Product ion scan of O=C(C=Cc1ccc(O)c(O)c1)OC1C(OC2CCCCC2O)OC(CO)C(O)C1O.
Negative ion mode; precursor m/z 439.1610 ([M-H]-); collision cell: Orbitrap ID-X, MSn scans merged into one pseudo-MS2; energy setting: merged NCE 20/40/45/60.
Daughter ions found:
<peaks>
65.003 / 3
89.003 / 2
104.027 / 6
105.035 / 3
115.019 / 4
132.022 / 27
133.029 / 100
134.037 / 5
135.045 / 15
161.024 / 92
179.035 / 5
439.159 / 12
</peaks>
